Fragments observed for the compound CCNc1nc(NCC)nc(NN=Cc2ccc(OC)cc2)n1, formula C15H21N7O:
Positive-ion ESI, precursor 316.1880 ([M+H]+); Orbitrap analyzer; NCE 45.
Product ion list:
{183.1354   100 "C7H15N6+" | 113.0822   85 | 124.0869   56 | 154.0962   36 "C5H10N6+" | 134.0601   33 "C8H8NO+" | 181.1198   25 "C7H13N6+" | 139.0853   24 "C5H9N5+" | 126.0649   24}
